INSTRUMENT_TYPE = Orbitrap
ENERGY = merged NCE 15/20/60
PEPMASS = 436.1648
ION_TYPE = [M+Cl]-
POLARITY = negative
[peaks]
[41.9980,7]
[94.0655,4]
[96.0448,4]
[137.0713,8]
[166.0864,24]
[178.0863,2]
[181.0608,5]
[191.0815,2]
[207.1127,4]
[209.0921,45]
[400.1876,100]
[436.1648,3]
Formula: C21H27N3O5
Diagnostic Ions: 41.9980 = cyanate
Rdbe: 10
Name: ETHYL 5-(3-{[(FURAN-2-YL)METHYL]CARBAMOYL}PIPERIDINE-1-CARBONYL)-2,4-DIMETHYL-1H-PYRROLE-3-CARBOXYLATE
Smiles: o1cccc1CNC(=O)C1CCCN(C(=O)c2[nH]c(C)c(C(=O)OCC)c2C)C1
